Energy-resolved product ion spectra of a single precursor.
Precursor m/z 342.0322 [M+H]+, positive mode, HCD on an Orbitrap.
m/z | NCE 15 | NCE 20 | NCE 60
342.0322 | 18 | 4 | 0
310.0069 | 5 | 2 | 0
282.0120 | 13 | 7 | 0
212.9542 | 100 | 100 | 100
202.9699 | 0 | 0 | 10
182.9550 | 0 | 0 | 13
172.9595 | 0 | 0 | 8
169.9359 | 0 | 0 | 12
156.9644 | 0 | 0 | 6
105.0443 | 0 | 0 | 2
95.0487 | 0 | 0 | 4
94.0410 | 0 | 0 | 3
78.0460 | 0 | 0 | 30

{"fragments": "282.0120 C12H13BrNO2+; 212.9542 C8H6BrO2+; 169.9359 C6H3BrO+; 78.0460 C6H6+", "formula": "C14H16BrNO4", "smiles": "COC(=O)C1CCCN1C(=O)c1ccc(OC)c(Br)c1", "name": "methyl 1-(3-bromo-4-methoxybenzoyl)-2-pyrrolidinecarboxylate"}
